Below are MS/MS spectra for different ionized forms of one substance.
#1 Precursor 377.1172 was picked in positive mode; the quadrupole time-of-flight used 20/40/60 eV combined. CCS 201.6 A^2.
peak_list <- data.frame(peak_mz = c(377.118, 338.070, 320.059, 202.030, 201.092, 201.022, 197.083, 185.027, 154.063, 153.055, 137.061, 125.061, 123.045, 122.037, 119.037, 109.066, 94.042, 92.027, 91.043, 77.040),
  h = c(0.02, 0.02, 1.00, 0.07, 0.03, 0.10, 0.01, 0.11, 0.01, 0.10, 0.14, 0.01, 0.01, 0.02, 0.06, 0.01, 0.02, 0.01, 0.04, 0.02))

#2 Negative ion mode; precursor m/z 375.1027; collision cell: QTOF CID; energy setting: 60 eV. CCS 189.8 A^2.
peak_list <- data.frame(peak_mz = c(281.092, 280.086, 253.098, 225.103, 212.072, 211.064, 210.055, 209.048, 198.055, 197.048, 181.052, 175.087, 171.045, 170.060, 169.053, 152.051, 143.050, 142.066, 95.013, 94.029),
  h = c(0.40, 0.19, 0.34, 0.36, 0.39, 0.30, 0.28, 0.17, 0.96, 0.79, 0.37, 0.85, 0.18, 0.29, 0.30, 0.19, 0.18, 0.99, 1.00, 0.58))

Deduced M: 376.1099 from 377.1172 as [M+H]+, 376.1100 from 375.1027 as [M-H]-.
Formula	C18H20N2O5S
Fragments	from the [M-H]- precursor, 175.087 C10H11N2O-; 143.050 C10H7O-; 142.066 C10H8N-
Smiles	COc1ccc(S(=O)(=O)Nc2cccc(C(=O)NC3CC3)c2)cc1OC
